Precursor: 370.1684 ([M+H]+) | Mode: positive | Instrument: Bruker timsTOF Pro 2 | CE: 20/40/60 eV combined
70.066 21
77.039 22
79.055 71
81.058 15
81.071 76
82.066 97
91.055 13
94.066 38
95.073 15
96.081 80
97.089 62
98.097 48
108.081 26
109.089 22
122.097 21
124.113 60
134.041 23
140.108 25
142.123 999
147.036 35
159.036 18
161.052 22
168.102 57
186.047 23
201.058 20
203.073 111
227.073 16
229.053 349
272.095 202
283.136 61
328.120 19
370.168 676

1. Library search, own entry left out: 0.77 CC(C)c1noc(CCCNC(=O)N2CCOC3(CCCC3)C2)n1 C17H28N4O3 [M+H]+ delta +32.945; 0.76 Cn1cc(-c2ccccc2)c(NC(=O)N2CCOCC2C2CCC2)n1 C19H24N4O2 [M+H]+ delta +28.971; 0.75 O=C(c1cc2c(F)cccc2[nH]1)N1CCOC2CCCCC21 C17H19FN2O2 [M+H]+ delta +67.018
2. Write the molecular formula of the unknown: C19H20FN5O2
3. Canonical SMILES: CC1(C2CC2)CN(C(=O)Nc2ccn(-c3ccc(C#N)cc3F)n2)CCO1
4. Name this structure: N-[1-(4-cyano-2-fluorophenyl)-1H-pyrazol-3-yl]-2-cyclopropyl-2-methylmorpholine-4-carboxamide
